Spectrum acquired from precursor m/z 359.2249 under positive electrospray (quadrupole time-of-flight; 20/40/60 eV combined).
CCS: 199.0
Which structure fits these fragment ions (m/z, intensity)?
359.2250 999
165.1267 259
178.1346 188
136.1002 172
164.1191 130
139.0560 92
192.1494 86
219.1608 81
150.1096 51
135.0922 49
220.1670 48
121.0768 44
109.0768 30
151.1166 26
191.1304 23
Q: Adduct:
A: [M+H]+
Q: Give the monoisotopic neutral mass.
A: 358.2169
Q: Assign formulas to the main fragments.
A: 219.1608 C12H19N4+; 192.1494 C11H18N3+; 139.0560 C8H8FO+; 135.0922 C8H11N2+
Q: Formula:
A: C20H27FN4O
Q: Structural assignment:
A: C1CN(Cc2ccc(OC)c(F)c2)CCN1c1cc(C)nc(C(C)C)n1
